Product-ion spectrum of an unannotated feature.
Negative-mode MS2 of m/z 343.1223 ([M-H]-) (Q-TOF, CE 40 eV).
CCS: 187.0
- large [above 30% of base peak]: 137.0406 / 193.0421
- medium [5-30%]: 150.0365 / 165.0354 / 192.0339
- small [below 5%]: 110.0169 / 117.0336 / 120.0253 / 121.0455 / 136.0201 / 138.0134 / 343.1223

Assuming [M-H]-, subtracting the adduct gives 343.1223 + 1.0073 = 344.1296 Da for the neutral.
Elemental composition C17H17FN4O3 (+3.2 ppm, RDBE 11), picked from 70 formulas within 10 ppm.
Formulas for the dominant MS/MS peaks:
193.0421 C9H6FN2O2-, loss of C8H10N2O
192.0339 C9H5FN2O2-, loss of C8H11N2O
150.0365 C8H5FNO-, loss of C9H11N3O2
136.0201 C7H3FNO-, loss of C10H13N3O2
Observed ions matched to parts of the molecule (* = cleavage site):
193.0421 *NC(=O)Cc1noc2ccc(F)cc12
192.0339 *NC(=O)Cc1noc2ccc(F)cc12
150.0365 *Cc1noc2ccc(F)cc12
136.0201 *c1noc2ccc(F)cc12
Solution: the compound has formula C17H17FN4O3 and SMILES Cn1nccc1C1OCCC1NC(=O)Cc1noc2ccc(F)cc12.
